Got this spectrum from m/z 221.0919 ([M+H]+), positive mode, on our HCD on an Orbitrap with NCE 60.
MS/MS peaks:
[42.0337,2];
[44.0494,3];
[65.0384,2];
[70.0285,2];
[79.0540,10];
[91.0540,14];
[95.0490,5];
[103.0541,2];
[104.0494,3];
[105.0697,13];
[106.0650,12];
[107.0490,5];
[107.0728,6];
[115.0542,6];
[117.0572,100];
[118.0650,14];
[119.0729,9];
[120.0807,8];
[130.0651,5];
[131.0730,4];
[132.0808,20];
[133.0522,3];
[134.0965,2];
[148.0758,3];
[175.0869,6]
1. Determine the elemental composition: C11H12N2O3
2. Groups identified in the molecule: carboxylic acid; urea; benzene ring
3. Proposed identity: 2-methyl-3-(2-oxoimidazolidin-1-yl)benzoic acid
4. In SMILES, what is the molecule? Cc1c(C(=O)O)cccc1N1CCNC1=O
